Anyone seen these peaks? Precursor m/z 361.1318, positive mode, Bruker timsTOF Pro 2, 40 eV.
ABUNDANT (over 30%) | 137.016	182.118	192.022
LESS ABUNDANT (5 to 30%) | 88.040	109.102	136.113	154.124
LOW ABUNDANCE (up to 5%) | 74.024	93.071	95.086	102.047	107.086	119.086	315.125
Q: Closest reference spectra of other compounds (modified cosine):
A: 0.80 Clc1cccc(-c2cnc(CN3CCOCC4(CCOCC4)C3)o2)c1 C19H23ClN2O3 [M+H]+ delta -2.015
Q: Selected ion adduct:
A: [M+H]+
Q: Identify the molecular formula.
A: C19H21ClN2O3
Q: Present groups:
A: carboxylic acid; tertiary amine; benzene ring; pyrrolidine; aryl chloride
Q: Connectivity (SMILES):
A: O=C(O)C1CC2CCCCC2N1Cc1ncc(-c2cccc(Cl)c2)o1
